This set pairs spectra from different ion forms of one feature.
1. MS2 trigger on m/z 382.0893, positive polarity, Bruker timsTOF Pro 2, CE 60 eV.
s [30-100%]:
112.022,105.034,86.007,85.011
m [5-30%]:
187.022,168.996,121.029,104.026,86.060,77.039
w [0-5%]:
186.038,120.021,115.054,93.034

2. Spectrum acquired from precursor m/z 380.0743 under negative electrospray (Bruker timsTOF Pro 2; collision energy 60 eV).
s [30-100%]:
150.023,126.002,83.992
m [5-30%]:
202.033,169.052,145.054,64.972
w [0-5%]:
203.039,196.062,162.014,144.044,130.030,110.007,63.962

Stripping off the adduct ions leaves 381.0820 from 382.0893 as [M+H]+; 381.0816 from 380.0743 as [M-H]-.
Formula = C16H19N3O4S2
Fragments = from the [M-H]- precursor, 202.033 C11H8NOS-; 150.023 C4H8NO3S-; 126.002 C5H4NOS-; 83.992 C3H2NS-; 64.972 HO2S-
Smiles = CC(NC(=O)c1cccc(S(=O)(=O)N2CCOCC2)c1)c1cncs1
Name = 3-(morpholine-4-sulfonyl)-N-[(1S)-1-(1,3-thiazol-5-yl)ethyl]benzamide
